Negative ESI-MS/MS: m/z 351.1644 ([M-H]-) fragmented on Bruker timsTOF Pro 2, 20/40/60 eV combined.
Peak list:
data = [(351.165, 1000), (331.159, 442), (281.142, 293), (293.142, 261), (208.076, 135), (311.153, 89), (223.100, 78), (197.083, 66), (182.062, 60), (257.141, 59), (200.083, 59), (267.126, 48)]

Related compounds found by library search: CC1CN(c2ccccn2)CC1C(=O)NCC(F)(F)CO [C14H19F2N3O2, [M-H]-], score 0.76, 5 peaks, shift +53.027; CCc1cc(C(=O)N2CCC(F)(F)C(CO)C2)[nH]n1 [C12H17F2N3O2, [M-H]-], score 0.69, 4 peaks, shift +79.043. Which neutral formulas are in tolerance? C14H23F3N4O3 (-1.6 ppm), C17H22F2N4O2 (+1.7 ppm), C16H26F2O6 (+5.5 ppm); 52 CHNOPSFCl formulas within 10 ppm. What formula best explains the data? C17H22F2N4O2. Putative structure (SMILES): CC1CN(c2nc3ccccc3nc2NCC(F)(F)CO)CC(C)O1. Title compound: 3-{[3-(2,6-dimethylmorpholin-4-yl)quinoxalin-2-yl]amino}-2,2-difluoropropan-1-ol.
